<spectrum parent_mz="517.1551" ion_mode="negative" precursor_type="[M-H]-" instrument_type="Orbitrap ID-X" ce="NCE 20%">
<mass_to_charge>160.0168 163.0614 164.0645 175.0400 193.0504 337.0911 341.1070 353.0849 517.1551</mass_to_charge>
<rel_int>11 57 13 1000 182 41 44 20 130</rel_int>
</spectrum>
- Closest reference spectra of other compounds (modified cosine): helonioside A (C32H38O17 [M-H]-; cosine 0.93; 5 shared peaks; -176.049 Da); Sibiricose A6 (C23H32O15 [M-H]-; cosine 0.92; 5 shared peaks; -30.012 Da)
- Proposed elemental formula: C22H30O14
- Biosynthetic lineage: Shikimates and Phenylpropanoids; Phenylpropanoids (C6-C3); Cinnamic acids and derivatives
- Best-matching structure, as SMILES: COc1cc(C=CC(=O)OC2C(O)C(CO)OC2(CO)OC2OC(CO)C(O)C(O)C2O)ccc1O
- Can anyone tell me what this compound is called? Sibiricose A5
- Source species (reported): Polygala tenuifolia, Polygala sibirica, Polygala arillata
